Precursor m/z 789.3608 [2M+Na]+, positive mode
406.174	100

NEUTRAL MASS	383.1845
FORMULA	C21H25N3O4
FRAGMENTS	406.174 C21H25N3NaO4+
INSTRUMENT	Bruker timsTOF Pro 2
COLLISION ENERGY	60 eV
CCS	283.4
